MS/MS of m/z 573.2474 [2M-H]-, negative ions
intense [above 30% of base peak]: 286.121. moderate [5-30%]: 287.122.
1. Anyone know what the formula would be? C15H17N3O3
2. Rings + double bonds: 9
3. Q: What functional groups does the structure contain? carboxylic acid; amide; benzene ring; pyrazole
4. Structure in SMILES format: Cn1cc(CCCNC(=O)c2cccc(C(=O)O)c2)cn1
5. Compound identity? 3-{[3-(1-methyl-1H-pyrazol-4-yl)propyl]carbamoyl}benzoic acid
6. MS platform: Bruker timsTOF Pro 2
7. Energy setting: 20 eV
8. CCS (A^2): 250.1
